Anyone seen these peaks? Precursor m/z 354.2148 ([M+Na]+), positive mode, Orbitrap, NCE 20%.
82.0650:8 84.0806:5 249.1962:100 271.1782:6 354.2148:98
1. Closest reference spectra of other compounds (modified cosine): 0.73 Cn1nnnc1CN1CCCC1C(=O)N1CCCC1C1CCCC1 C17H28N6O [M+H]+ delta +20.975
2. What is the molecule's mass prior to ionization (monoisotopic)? 331.2260
3. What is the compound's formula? C19H29N3O2
4. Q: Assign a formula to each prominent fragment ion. 271.1782 C15H24N2NaO+; 249.1962 C15H25N2O+; 84.0806 C5H10N+; 82.0650 C5H8N+
5. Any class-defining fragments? 84.0806 = tetrahydropyridinium (piperidine type)
6. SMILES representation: Cc1cc(C2CCCN2CC(=O)N2CCCC3CCCCC32)no1
